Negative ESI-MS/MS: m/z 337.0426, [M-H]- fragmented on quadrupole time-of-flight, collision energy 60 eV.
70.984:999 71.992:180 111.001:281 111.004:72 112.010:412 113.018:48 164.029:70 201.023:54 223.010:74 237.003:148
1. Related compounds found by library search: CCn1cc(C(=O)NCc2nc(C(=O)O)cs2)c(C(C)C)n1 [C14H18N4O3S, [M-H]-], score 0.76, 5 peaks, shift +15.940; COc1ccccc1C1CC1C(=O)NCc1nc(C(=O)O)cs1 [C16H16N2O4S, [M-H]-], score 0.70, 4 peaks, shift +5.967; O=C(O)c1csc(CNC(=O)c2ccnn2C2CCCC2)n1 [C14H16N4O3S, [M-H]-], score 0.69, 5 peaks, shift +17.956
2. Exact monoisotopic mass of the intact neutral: 338.0492
3. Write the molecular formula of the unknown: C15H15ClN2O3S
4. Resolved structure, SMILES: CC(C)(C(=O)NCc1nc(C(=O)O)cs1)c1ccc(Cl)cc1
5. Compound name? 2-{[2-(4-chlorophenyl)-2-methylpropanamido]methyl}-1,3-thiazole-4-carboxylic acid
